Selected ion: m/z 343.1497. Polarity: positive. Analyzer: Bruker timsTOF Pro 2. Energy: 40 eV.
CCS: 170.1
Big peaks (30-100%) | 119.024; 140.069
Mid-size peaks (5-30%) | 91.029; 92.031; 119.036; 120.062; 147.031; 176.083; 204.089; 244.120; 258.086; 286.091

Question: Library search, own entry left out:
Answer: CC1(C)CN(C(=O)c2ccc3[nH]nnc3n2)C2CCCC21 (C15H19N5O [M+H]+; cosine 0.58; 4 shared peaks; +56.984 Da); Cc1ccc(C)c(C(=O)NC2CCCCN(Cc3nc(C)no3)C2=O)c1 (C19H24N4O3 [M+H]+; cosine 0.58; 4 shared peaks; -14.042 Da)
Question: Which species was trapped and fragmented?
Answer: [M+H]+
Question: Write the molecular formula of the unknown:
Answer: C14H17F3N6O
Question: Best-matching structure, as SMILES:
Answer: c12ccc(C(=O)N3CC(C)N(CC(F)(F)F)C(C)C3)nc1nn[nH]2
